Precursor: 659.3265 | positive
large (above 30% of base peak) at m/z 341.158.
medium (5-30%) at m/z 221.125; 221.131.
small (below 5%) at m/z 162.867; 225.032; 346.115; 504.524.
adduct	[2M+Na]+
formula	C16H22N4O3
fragments	341.158 C16H22N4NaO3+
instrument	Bruker timsTOF Pro 2
collision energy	20/40/60 eV combined
ccs	247.0
